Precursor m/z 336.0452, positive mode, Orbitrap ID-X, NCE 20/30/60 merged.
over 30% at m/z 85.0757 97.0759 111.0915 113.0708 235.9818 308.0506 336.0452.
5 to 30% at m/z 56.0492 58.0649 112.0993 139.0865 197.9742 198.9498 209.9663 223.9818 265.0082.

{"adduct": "[M+H]+", "neutral_mass": "335.0382", "precursor_ion": "C13H15BrN5O+", "fragments": "308.0506 C12H15BrN5+; 111.0915 C6H11N2+; 85.0757 C4H9N2+", "neutral_losses": "CO (carbon monoxide) to 308.0506", "formula": "C13H14BrN5O", "rdbe": "9", "groups": "lactam; tertiary amine; aniline nitrogen; nitrile; pyridine; piperazine; aryl bromide", "smiles": "N#Cc1cc(Br)cnc1N1CC(N2CCNC(=O)C2)C1"}
